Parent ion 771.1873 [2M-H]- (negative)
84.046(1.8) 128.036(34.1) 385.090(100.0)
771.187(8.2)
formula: C16H22N2O5S2
smiles: O=C(O)C1CC1C(=O)NCCc1ccc(S(=O)(=O)N2CCCCC2)s1
instrument: Bruker timsTOF Pro 2
collision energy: stepped 20/40/60 eV
ccs: 254.8
